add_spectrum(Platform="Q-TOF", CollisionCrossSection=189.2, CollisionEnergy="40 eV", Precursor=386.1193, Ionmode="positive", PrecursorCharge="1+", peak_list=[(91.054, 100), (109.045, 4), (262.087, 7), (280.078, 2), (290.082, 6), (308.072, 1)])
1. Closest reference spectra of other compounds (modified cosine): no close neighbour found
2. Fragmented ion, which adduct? [M+H]+
3. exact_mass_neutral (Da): 385.1114
4. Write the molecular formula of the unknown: C24H16FNO3
5. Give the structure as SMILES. c1cc(C2c3c(oc4ccccc4c3=O)C(=O)N2Cc2ccccc2)ccc1F
